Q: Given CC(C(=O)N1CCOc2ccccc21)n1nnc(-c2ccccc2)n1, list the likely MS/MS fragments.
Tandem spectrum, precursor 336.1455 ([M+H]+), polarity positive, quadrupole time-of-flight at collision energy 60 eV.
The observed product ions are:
TALL [> 30 %] at m/z 77.039, 91.054, 106.065, 117.058, 120.045, 132.081, 134.060, 162.092.
